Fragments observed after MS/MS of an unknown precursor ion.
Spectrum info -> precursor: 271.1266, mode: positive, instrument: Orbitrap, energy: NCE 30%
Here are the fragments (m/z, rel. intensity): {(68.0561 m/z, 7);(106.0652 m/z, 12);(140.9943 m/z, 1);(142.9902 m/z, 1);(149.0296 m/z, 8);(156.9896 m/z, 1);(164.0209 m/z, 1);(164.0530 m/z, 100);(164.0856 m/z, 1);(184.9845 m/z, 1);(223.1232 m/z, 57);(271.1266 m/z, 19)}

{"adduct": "[M+H]+", "fragments": "223.1232 C15H15N2+, 164.0530 C9H10NS+, 106.0652 C7H8N+", "formula": "C16H18N2S", "smiles": "C(=Nc1ccc(C)cc1)(Nc1ccc(C)cc1)SC"}
